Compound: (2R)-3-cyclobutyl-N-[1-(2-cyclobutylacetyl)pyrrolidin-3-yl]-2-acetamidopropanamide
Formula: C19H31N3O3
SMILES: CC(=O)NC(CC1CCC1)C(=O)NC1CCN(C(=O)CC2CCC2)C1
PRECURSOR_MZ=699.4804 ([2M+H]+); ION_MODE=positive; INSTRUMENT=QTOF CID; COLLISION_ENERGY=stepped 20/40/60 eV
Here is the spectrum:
98.0968(0.09);140.1076(0.11);183.1498(0.48);254.1869(0.07);308.2334(0.11);350.2438(1.00)
